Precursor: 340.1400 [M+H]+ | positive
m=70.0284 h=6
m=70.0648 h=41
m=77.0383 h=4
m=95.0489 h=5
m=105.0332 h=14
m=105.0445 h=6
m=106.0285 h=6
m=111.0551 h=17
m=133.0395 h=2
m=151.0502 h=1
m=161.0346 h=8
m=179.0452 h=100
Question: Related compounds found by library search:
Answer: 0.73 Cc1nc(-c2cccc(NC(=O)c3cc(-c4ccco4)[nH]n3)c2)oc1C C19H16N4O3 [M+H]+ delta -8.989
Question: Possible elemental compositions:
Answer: C17H25NO2S2 (+0.2 ppm), C17H17N5O3 (-1.2 ppm), C16H21NO7 (+2.7 ppm), C17H20ClF2N3 (+4.0 ppm); 24 CHNOPSFCl formulas within 5 ppm
Question: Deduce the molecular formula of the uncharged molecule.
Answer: C17H17N5O3
Question: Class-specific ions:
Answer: 70.0648 = pyrrolinium (proline/pyrrolidine immonium)
Question: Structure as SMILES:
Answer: Cc1nccc(OC2CCN(C(=O)c3cc(-c4ccco4)[nH]n3)C2)n1
Question: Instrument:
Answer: Orbitrap ID-X
Question: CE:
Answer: NCE 60
